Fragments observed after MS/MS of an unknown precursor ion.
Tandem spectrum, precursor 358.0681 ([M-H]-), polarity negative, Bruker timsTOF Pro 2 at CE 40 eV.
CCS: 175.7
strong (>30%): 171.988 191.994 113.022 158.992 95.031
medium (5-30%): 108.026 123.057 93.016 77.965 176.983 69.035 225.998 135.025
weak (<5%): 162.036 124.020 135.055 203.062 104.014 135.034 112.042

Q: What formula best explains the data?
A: C14H15F2N3O4S
Q: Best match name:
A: 2,4-difluoro-N-{[(2S,3S)-2-(3-methyl-1,2,4-oxadiazol-5-yl)oxolan-3-yl]methyl}benzene-1-sulfonamide
Q: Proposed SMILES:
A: Cc1noc(C2OCCC2CNS(=O)(=O)c2ccc(F)cc2F)n1
